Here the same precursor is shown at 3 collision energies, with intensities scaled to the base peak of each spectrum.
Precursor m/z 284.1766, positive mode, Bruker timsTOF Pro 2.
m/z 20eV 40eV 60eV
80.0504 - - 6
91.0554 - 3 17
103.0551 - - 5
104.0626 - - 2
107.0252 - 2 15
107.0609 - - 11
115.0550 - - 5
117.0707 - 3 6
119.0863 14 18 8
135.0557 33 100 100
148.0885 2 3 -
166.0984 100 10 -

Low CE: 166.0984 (C8H12N3O+) most intense. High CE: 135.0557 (C7H7N2O+) most intense.
Which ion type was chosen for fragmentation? [M+H]+. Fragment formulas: 166.0984 C8H12N3O+, 135.0557 C7H7N2O+, 119.0863 C9H11+, 107.0609 C6H7N2+, 107.0252 C5H3N2O+, 91.0554 C7H7+. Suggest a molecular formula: C17H21N3O. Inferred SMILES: Cc1ccccc1C(C)N(C)C(=O)c1cn2c(n1)CCC2.
